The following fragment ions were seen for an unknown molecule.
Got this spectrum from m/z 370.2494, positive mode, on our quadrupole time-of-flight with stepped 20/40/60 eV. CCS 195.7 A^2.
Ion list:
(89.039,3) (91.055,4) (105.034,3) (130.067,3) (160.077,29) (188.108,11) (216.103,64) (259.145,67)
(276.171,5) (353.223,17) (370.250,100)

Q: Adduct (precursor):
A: [M+H]+
Q: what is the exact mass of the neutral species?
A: 369.2416
Q: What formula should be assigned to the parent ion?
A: C22H32N3O2+
Q: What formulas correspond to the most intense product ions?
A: 259.145 C15H19N2O2+, 216.103 C13H14NO2+, 160.077 C10H10NO+
Q: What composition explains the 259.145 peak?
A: C15H19N2O2+
Q: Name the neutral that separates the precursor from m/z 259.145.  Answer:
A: C7H13N
Q: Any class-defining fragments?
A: 105.034 = benzoyl, 91.055 = benzyl/tropylium
Q: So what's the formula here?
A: C22H31N3O2
Q: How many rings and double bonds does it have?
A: 9
Q: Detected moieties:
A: amide, lactam, secondary amine, benzene ring, piperazine
Q: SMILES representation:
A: O=C1CCCCN1Cc1ccc(C(=O)N2CCNC3(CCCCC3)C2)cc1
